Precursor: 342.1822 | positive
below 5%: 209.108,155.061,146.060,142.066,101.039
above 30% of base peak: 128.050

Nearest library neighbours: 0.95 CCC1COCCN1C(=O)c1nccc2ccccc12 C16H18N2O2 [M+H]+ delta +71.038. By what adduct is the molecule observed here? [M+H]+. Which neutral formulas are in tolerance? C19H23N3O3 (+2.9 ppm), C17H25F2N3S (+3.5 ppm), C13H25F2N3O5 (-3.8 ppm), C14H23F4N3O2 (+6.7 ppm); 41 CHNOPSFCl formulas within 10 ppm. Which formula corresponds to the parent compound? C19H23N3O3. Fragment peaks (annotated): 128.050 C9H6N+. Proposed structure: C(=O)(NC(C(=O)N1CCOCC1)C(C)C)c1nccc2ccccc12. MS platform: Bruker timsTOF Pro 2. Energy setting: 60 eV. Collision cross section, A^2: 183.8.
